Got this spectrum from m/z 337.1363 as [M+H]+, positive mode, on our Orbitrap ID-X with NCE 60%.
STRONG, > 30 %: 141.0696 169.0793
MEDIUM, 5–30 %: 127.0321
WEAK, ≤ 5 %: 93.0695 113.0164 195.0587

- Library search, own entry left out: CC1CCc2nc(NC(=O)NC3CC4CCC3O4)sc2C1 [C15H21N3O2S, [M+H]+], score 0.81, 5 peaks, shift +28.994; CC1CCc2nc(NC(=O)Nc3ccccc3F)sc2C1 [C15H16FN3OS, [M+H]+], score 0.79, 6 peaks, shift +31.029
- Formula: C20H20N2OS
- Equivalents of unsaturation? 12
- Proposed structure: C1Cc2nc(NC(=O)Cc3cccc4ccccc34)sc2CC1C
